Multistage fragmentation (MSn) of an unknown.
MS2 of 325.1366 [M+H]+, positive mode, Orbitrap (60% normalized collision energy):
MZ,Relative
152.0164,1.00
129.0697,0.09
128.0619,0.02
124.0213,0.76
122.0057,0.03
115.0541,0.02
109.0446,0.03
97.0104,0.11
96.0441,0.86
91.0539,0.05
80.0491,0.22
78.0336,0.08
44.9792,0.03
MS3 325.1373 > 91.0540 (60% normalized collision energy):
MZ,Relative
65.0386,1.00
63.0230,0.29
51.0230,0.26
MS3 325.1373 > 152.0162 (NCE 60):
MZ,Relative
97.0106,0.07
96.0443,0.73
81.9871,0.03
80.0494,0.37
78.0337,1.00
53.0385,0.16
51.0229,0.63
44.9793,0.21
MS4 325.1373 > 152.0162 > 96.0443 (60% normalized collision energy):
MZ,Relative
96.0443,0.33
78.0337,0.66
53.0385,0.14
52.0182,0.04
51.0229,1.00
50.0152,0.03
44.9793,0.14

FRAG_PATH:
C19H21N2OS+ -(C12H14N2OS)-> C7H7+
C19H21N2OS+ -(C12H15N)-> C7H6NOS+ -(C2S)-> C5H6NO+
formula: C19H20N2OS
smiles: CSc1ncccc1C(=O)N1CC2(CC(c3ccccc3)C2)C1
